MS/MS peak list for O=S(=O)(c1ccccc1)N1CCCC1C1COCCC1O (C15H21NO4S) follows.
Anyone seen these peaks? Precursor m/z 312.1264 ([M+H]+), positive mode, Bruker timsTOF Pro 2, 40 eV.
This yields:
77.040	100	C6H5+
83.074	9	C5H9N+
122.097	12	C8H12N+
134.097	6	C9H12N+
136.113	6	C9H14N+
141.001	90	C6H5O2S+
210.059	32	C10H12NO2S+
